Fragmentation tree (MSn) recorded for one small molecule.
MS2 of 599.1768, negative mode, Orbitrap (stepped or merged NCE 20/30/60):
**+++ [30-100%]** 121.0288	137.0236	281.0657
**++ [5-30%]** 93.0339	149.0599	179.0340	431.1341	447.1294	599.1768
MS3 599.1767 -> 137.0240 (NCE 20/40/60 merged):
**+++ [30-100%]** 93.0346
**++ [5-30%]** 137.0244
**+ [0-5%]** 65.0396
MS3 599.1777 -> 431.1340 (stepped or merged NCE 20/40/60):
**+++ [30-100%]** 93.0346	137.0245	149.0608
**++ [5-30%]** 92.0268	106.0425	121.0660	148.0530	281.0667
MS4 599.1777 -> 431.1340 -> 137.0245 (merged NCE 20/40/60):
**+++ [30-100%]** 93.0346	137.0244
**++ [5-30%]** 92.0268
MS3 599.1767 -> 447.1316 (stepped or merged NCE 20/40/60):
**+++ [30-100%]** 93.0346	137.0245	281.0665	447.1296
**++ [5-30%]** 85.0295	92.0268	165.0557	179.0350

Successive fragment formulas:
C30H31O13- -(C23H26O10)-> C7H5O3-
C30H31O13- -(C8H8O4)-> C22H23O9- -(C15H18O6)-> C7H5O3-
C30H31O13- -(C8H8O3)-> C22H23O10-
1. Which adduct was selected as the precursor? [M-H]-
2. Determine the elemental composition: C30H32O13
3. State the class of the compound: Lipids and lipid-like molecules > Prenol lipids
4. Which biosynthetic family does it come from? Terpenoids > Monoterpenoids > Pinane monoterpenoids
5. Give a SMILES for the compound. CC12CC3(O)OC(O1)C1(COC(=O)c4ccccc4)C3CC21OC1OC(COC(=O)c2ccc(O)cc2)C(O)C(O)C1O
6. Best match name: mudanpioside C
